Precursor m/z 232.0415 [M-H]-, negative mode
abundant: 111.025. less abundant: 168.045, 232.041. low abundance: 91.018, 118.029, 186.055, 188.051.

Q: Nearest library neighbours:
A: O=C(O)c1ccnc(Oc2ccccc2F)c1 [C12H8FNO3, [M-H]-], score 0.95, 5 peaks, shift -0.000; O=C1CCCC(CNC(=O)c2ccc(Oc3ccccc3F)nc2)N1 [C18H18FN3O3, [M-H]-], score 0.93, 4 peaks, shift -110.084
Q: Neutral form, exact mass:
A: 233.0488
Q: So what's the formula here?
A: C12H8FNO3
Q: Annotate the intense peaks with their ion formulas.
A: 168.045 C11H6NO-; 111.025 C6H4FO-; 91.018 C6H3O-
Q: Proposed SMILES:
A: c1ccc(Oc2ccc(C(=O)O)cn2)c(F)c1
Q: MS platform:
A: Orbitrap ID-X
Q: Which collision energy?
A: merged NCE 20/30/60
